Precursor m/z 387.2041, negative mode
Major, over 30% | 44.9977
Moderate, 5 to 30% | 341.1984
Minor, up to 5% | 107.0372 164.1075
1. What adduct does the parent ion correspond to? [M+HCOO]-
2. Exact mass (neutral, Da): 342.2056
3. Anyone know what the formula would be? C19H26N4O2
4. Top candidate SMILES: CCCCOc1ccc(NC(=O)NCc2cnn3c2CCCC3)cc1
5. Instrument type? Orbitrap ID-X
6. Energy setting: NCE 20%
